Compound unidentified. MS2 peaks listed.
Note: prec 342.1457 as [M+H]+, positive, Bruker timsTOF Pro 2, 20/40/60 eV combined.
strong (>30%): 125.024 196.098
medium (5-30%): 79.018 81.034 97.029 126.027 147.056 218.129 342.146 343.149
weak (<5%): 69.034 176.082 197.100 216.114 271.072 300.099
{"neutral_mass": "341.1376", "precursor_ion": "C18H20N3O4+", "fragments": "218.129 C12H16N3O+, 216.114 C12H14N3O+, 196.098 C10H14NO3+, 147.056 C8H7N2O+, 125.024 C6H5O3+, 97.029 C5H5O2+, 81.034 C5H5O+, 79.018 C5H3O+", "formula": "C18H19N3O4", "rdbe": "11", "groups": "carboxylic acid; tertiary amine; benzene ring; furan; pyrimidine", "name": "5-({[(4-oxo-3,4-dihydroquinazolin-2-yl)methyl](propan-2-yl)amino}methyl)furan-2-carboxylic acid", "smiles": "CC(C)N(Cc1nc2ccccc2c(=O)[nH]1)Cc1ccc(C(=O)O)o1"}
